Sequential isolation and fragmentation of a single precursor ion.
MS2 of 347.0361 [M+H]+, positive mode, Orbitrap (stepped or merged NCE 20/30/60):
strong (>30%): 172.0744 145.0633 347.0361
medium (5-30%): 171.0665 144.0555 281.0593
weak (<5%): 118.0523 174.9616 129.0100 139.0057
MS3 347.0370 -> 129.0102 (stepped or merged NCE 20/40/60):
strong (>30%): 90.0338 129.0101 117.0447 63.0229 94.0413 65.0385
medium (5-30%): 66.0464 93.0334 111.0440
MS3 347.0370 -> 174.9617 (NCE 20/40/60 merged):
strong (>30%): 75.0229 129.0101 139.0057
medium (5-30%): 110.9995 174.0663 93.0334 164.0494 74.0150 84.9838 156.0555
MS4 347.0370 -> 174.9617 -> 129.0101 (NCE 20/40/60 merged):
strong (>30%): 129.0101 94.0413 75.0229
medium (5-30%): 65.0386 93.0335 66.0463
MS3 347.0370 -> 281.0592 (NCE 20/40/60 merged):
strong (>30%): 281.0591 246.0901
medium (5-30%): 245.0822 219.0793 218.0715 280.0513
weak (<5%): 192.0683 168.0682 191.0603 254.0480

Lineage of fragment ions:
C15H12ClN4O2S+ -(C9H8N4)-> C6H4ClO2S+
What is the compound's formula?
C15H11ClN4O2S
Proposed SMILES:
O=S(=O)(Nc1ccc(-c2cncnc2)cn1)c1cccc(Cl)c1
